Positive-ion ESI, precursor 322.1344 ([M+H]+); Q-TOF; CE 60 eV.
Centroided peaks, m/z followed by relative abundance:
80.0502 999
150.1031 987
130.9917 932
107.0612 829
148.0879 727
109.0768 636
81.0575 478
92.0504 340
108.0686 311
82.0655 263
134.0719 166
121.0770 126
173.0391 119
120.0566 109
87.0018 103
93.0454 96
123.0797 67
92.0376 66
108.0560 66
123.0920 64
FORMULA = C14H19N5O2S
NAME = N-(6-cyclopropyl-2-methylpyrimidin-4-yl)-1-(propan-2-yl)-1H-imidazole-4-sulfonamide
SMILES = Cc1nc(NS(=O)(=O)c2cn(C(C)C)cn2)cc(C2CC2)n1
